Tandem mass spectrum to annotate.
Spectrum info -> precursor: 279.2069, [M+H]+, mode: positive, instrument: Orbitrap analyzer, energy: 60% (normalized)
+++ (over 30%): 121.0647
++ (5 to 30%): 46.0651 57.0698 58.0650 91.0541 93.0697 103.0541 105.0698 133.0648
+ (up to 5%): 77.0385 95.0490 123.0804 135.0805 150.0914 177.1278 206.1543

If [M+H]+ is correct, the neutral compound is 279.2069 - 1.0073 = 278.1996 Da.
Candidates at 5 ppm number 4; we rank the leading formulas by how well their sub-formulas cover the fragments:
C16H26N2O2 +0.7 ppm, 100%
C11H27ClN6 +3.8 ppm, 20%
C9H26N8S -1.8 ppm, 11%
C13H27FN2O3 -3.4 ppm, 11%
Annotation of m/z 95.0490 as C6H7O+ requires C16H26N2O2; C11H27ClN6 cannot supply it.
Fragment-based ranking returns C16H26N2O2; error = +0.7 ppm, RDBE = 5.
The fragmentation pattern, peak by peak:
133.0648 C9H9O+, loss of C7H18N2O
121.0647 C8H9O+, loss of C8H18N2O
105.0698 C8H9+, loss of C8H18N2O2
103.0541 C8H7+, loss of C8H20N2O2
93.0697 C7H9+, loss of C9H18N2O2
91.0541 C7H7+, loss of C9H20N2O2; benzyl/tropylium
57.0698 C4H9+, loss of C12H18N2O2; butyl cation
The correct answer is Evenamide, C16H26N2O2, SMILES CCCCOc1cccc(CCNCC(=O)N(C)C)c1.
